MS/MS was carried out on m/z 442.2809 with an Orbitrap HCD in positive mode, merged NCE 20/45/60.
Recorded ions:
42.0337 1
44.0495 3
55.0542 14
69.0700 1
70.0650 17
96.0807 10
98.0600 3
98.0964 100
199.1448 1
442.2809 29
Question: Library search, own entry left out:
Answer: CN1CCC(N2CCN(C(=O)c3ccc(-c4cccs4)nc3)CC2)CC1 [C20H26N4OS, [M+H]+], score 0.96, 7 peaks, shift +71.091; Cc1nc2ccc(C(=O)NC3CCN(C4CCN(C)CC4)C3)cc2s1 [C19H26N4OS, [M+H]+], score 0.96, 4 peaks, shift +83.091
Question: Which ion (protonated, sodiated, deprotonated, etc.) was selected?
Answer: [M+H]+
Question: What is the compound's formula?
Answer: C24H35N5O3
Question: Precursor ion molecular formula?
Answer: C24H36N5O3+
Question: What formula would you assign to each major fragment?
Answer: 98.0964 C6H12N+, 98.0600 C5H8NO+, 96.0807 C6H10N+, 70.0650 C4H8N+, 55.0542 C4H7+
Question: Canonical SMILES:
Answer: CC(C)CN(C(=O)C1CN(Cc2nc3ccccc3c(=O)[nH]2)CCO1)C1CCN(C)CC1
